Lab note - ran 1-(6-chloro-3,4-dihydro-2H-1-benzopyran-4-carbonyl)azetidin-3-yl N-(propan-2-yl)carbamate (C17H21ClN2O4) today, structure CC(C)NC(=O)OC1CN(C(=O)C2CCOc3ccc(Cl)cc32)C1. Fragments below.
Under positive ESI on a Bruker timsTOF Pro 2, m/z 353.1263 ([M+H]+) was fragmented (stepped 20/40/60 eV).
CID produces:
m/z 103.0546 | y 450 | ann C8H7+
m/z 131.0493 | y 98 | ann C9H7O+
m/z 132.0573 | y 279
m/z 139.0312 | y 466 | ann C8H8Cl+
m/z 160.0969 | y 134
m/z 167.0263 | y 999 | ann C9H8ClO+
m/z 250.0632 | y 99 | ann C13H13ClNO2+
m/z 268.0736 | y 272 | ann C13H15ClNO3+
m/z 353.1263 | y 664 | ann C17H22ClN2O4+
CCS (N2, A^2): 176.2
